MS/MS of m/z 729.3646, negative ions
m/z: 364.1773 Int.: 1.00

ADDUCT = [2M-H]-
FORMULA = C20H23N5O2
INSTRUMENT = Bruker timsTOF Pro 2
COLLISION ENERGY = 20 eV
CCS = 264.7
